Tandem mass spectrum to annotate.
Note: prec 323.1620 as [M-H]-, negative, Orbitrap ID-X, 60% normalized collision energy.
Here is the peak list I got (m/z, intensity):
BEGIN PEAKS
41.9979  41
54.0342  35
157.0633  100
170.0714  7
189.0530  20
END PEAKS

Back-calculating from [M-H]-, 323.1620 + 1.0073 yields a neutral mass of 324.1693 Da.
A 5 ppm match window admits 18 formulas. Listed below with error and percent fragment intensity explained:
C9H24N8O3S +0.2 ppm, 90%
C17H20N6O -1.8 ppm, 90%
C12H20F4N6 +2.2 ppm, 67%
C9H22ClFN10 -2.7 ppm, 80%
Tie-break: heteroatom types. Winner C17H20N6O (-1.8 ppm, RDBE 11); runner-up C9H24N8O3S needs more element kinds.
Product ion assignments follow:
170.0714 C10H8N3-, loss of C7H11N3O
157.0633 C9H7N3-, loss of C8H12N3O
54.0342 C3H4N-, loss of C14H15N5O
41.9979 CNO-, loss of C16H19N5; cyanate
Annotation: n1nc(-c2ccccc2)n(C)c1CCNC(=O)c1cc(C)nn1C, C17H20N6O
